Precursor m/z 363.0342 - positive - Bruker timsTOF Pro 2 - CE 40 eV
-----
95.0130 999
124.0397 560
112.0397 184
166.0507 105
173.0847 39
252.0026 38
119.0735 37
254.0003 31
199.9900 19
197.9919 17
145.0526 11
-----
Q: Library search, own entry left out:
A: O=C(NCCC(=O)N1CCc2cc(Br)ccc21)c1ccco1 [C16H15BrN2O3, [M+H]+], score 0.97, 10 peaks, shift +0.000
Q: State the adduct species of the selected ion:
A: [M+H]+
Q: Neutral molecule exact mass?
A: 362.0266
Q: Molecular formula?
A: C16H15BrN2O3
Q: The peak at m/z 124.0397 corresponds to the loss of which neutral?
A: C10H10BrNO
Q: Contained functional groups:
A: amide, benzene ring, furan, aryl bromide
Q: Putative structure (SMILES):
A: O=C(NCCC(=O)N1CCc2ccc(Br)cc21)c1ccco1
